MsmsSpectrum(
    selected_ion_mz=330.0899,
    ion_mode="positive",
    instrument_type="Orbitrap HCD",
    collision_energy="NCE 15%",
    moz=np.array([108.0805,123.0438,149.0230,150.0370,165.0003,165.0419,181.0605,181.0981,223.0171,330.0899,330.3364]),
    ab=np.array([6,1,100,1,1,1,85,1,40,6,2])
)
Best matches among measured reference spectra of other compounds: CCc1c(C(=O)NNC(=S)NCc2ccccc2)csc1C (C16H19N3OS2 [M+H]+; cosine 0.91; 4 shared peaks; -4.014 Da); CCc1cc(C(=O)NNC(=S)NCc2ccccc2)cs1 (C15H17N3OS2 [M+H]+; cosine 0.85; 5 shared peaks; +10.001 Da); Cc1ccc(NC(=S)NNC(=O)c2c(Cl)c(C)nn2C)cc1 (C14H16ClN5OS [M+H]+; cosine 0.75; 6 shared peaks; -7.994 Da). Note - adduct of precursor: [M+H]+. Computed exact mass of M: 329.0834. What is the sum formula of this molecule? C16H15N3O3S. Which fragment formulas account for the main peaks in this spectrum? 223.0171 C9H7N2O3S+; 181.0605 C8H9N2O3+; 149.0230 C8H5O3+; 108.0805 C7H10N+. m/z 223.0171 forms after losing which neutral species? C7H9N. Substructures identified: amide; aniline nitrogen; benzene ring. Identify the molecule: 2-(1,3-benzodioxol-5-ylcarbonyl)-N-(3-methylphenyl)hydrazinecarbothioamide. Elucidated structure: Cc1cccc(NC(=S)NNC(=O)c2ccc3c(c2)OCO3)c1.
